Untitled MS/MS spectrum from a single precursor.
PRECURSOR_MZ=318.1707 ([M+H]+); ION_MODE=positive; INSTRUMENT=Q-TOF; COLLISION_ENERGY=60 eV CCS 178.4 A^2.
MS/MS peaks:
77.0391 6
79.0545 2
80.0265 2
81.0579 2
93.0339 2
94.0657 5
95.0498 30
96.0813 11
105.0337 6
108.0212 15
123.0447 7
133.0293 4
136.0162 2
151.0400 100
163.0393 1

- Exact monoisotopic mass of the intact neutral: 317.1627
- Precursor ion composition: C18H24NO4+
- Major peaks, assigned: 151.0400 C8H7O3+, 123.0447 C7H7O2+, 108.0212 C6H4O2+, 96.0813 C6H10N+, 95.0498 C6H7O+
- Deduce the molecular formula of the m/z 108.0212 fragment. C6H4O2+
- From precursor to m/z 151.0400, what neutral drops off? C10H17NO
- Structurally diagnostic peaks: 105.0337 = benzoyl; 77.0391 = phenyl
- Identify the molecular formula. C18H23NO4
- Degree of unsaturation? 8
- Please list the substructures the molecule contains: amide; alcohol; methoxy; benzene ring; pyrrolidine
- Give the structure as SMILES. COc1ccc(C(=O)N2CC(O)C3(CC3)C2)c(OCC2CC2)c1
